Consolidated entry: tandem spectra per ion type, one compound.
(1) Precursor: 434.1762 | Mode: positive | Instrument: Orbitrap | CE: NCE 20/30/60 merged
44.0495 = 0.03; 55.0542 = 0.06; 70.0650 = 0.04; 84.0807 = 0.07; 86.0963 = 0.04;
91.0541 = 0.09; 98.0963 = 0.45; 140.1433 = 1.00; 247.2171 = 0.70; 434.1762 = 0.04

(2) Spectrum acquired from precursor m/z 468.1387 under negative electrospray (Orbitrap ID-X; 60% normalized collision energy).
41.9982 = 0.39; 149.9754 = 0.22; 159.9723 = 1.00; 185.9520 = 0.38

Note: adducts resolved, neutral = 433.1689 from 434.1762 as [M+H]+, 433.1693 from 468.1387 as [M+Cl]-.
- What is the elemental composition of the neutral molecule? C23H29Cl2N3O
- Label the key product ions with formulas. from the [M+H]+ precursor, 247.2171 C16H27N2+, 140.1433 C9H18N+, 98.0963 C6H12N+, 91.0541 C7H7+, 84.0807 C5H10N+
- What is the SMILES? CCCCN1CCC(N(Cc2ccccc2)C(=O)Nc2ccc(Cl)c(Cl)c2)CC1
- Name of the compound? NAcM-OPT
